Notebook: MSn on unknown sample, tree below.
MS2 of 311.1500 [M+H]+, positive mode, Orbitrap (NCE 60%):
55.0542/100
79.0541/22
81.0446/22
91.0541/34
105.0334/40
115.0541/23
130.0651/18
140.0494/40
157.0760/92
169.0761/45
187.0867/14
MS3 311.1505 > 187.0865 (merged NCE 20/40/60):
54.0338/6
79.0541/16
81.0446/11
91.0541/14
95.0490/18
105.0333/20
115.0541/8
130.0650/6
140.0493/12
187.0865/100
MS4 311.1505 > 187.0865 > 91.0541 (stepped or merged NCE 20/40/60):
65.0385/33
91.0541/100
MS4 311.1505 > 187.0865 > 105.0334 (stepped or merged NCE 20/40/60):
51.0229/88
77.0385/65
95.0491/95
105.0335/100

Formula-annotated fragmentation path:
C17H19N4O2+ -(C6H8N2O)-> C11H11N2O+ -(C4H4N2O)-> C7H7+
C17H19N4O2+ -(C6H8N2O)-> C11H11N2O+ -(C4H6N2)-> C7H5O+
What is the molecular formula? C17H18N4O2
Identify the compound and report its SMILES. OC(c1ccccc1)c1cnn(Cc2nc(CC3CC3)no2)c1
